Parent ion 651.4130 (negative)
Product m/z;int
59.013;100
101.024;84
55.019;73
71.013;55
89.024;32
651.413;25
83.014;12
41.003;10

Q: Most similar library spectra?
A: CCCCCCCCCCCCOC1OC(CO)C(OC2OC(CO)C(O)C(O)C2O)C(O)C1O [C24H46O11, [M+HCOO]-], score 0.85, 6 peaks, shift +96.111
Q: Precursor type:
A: [M-H]-
Q: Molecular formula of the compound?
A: C36H60O10
Q: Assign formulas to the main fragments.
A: 101.024 C4H5O3-, 59.013 C2H3O2-, 55.019 C3H3O-
Q: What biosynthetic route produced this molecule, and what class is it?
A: Terpenoids / Triterpenoids / Hopane and Moretane triterpenoids
Q: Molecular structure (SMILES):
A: CC(O)(C(=O)O)C1CCC2(C)C1CCC1(C)C2CCC2C3(C)CCC(O)C(C)(COC4OC(CO)C(O)C(O)C4O)C3CCC21C
Q: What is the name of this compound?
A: Fumihopaside A
Q: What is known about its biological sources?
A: Aspergillus fumigatus
Q: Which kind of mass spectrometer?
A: Orbitrap ID-X, MSn scans merged into one pseudo-MS2
Q: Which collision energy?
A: NCE 20/40/60 merged
